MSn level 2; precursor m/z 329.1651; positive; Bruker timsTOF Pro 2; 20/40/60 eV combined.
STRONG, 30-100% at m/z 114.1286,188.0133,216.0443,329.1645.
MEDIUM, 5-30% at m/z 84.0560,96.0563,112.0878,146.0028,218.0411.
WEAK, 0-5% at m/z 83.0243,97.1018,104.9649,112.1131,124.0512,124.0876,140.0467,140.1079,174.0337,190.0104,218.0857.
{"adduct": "[M+H]+", "formula": "C14H24N4O3S", "rdbe": "5", "smiles": "c1(C)nnc(S(=O)(=O)CC(=O)N2C(C)CCCC2C)n1CC"}
